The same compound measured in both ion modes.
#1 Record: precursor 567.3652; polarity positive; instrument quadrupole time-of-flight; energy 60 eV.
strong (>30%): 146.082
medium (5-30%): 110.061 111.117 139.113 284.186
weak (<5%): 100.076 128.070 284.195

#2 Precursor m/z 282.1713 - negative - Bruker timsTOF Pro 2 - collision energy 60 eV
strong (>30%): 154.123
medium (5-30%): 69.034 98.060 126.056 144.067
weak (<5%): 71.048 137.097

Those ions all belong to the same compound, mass 283.1790 from 567.3652 as [2M+H]+, 283.1786 from 282.1713 as [M-H]-.
formula: C15H25NO4
fragments: from the [2M+H]+ precursor, 284.186 C15H26NO4+; 146.082 C6H12NO3+; 139.113 C9H15O+; 111.117 C8H15+; 110.061 C6H8NO+
smiles: O=C(CC1CCCCCC1)N1CCC(O)(C(=O)O)CC1
